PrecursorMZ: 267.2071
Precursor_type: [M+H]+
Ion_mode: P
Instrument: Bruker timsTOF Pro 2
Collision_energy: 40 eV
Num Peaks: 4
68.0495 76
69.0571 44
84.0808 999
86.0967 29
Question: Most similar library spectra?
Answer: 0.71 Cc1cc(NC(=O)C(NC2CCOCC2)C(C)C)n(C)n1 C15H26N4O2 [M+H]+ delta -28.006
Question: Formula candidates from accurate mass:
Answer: C15H26N2O2 (+1.5 ppm), C12H27FN2O3 (-2.8 ppm), C10H27ClN6 (+4.7 ppm), C8H23FN8O (+7.3 ppm); 5 CHNOPSFCl formulas within 10 ppm
Question: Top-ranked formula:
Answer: C15H26N2O2
Question: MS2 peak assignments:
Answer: 84.0808 C5H10N+, 69.0571 C4H7N+, 68.0495 C4H6N+
Question: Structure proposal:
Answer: CN(C)C1(C(=O)N2CCOC3(CCCCC3)C2)CC1
